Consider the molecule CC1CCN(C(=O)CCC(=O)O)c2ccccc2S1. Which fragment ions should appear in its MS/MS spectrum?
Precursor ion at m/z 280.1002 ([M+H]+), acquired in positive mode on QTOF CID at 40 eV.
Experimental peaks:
73.029 <9> [C3H5O2+]; 94.066 <40> [C6H8N+]; 101.024 <14> [C4H5O3+]; 120.081 <8> [C8H10N+]; 124.022 <13> [C6H6NS+]; 136.022 <43> [C7H6NS+]; 138.038 <100> [C7H8NS+]; 148.022 <8> [C8H6NS+]; 152.017 <8> [C7H6NOS+]; 162.038 <8> [C9H8NS+]; 164.017 <18> [C8H6NOS+]; 180.085 <52> [C10H14NS+]; 190.032 <12> [C10H8NOS+]; 220.043 <8> [C11H10NO2S+]; 234.096 <8> [C13H16NOS+]; 262.090 <7> [C14H16NO2S+]
CCS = 159.4
